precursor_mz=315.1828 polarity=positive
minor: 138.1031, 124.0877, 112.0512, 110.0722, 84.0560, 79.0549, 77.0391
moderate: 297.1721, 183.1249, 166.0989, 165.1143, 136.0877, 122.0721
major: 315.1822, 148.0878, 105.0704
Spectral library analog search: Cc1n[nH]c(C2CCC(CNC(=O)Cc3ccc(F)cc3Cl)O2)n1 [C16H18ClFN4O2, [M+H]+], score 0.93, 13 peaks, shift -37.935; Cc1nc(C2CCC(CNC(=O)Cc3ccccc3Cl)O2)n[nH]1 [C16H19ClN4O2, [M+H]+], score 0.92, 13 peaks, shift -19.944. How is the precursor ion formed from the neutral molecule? [M+H]+. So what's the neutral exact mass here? 314.1743. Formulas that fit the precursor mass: C16H27ClN2O2 (-1.9 ppm), C17H22N4O2 (+4.0 ppm), C13H28ClFN2O3 (-5.5 ppm); 26 CHNOPSFCl formulas within 10 ppm. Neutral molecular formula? C17H22N4O2. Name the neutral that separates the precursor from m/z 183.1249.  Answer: C9H8O. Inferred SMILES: Cc1n[nH]c(C2CCC(CNC(=O)Cc3ccccc3C)O2)n1. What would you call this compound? N-{[(2R,5S)-5-(3-methyl-1H-1,2,4-triazol-5-yl)oxolan-2-yl]methyl}-2-(2-methylphenyl)acetamide. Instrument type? Bruker timsTOF Pro 2. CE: stepped 20/40/60 eV. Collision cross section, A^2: 176.3.
